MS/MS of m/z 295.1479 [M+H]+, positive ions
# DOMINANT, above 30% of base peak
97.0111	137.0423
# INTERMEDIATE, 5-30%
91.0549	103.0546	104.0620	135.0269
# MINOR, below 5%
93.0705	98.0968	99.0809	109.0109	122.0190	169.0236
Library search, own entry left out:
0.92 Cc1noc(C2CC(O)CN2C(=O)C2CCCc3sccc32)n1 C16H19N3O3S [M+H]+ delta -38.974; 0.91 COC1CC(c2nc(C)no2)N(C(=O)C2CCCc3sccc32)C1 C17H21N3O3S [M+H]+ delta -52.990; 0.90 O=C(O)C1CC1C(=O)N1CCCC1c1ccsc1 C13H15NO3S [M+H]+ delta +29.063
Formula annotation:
C15H22N2O2S
Which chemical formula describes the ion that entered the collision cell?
C15H23N2O2S+
Structural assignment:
CC1C(O)CCCN1C(=O)NC(c1cccs1)C1CC1
Instrument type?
Bruker timsTOF Pro 2
Energy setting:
40 eV
CCS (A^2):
166.1
